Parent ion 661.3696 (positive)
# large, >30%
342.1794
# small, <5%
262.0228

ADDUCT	[2M+Na]+
NEUTRAL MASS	319.1896
FORMULA	C17H25N3O3
SMILES	CC1(CNC(=O)c2cc(N3CCOCC3)ccn2)CCCCO1
INSTRUMENT	Bruker timsTOF Pro 2
COLLISION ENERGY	60 eV
CCS	258.4
